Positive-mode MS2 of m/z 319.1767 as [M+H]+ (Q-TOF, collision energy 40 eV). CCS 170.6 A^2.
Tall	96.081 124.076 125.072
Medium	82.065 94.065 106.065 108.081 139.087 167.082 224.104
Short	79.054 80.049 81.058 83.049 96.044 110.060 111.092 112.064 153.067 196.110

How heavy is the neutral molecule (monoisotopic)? 318.1692. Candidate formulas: C16H22N4O3 (+0.7 ppm), C10H24F2N4O5 (-6.5 ppm), C13H26N4O3S (-9.9 ppm); 24 CHNOPSFCl formulas within 10 ppm. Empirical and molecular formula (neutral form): C16H22N4O3. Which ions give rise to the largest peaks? 224.104 C10H14N3O3+; 139.087 C7H11N2O+; 125.072 C6H9N2O+; 124.076 C7H10NO+; 108.081 C7H10N+; 96.081 C6H10N+; 94.065 C6H8N+; 82.065 C5H8N+. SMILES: Cn1cccc1C1COCCN1Cc1cc(=O)n(C)c(=O)n1C. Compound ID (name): 1,3-dimethyl-6-{[3-(1-methyl-1H-pyrrol-2-yl)morpholin-4-yl]methyl}-1,2,3,4-tetrahydropyrimidine-2,4-dione.
